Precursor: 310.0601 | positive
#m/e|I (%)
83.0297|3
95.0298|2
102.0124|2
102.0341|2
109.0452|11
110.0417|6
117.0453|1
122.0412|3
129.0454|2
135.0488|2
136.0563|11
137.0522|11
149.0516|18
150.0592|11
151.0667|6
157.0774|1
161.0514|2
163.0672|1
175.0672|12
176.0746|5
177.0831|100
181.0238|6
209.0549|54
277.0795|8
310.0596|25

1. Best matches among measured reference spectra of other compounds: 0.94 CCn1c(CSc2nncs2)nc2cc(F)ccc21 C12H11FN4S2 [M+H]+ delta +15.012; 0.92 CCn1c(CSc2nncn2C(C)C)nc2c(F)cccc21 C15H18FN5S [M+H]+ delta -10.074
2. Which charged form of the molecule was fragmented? [M+H]+
3. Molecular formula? C12H12FN5S2
4. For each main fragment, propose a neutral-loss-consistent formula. 209.0549 C10H10FN2S+, 181.0238 C8H6FN2S+, 177.0831 C10H10FN2+, 175.0672 C10H8FN2+, 150.0592 C8H7FN2+, 149.0516 C8H6FN2+, 137.0522 C7H6FN2+, 109.0452 C7H6F+
5. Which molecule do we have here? 5-{[(1-ethyl-4-fluoro-1H-1,3-benzodiazol-2-yl)methyl]sulfanyl}-1,3,4-thiadiazol-2-amine
6. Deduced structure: CCn1c(CSc2nnc(N)s2)nc2c(F)cccc21
7. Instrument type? Bruker timsTOF Pro 2
8. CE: 20/40/60 eV combined
9. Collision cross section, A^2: 165.3
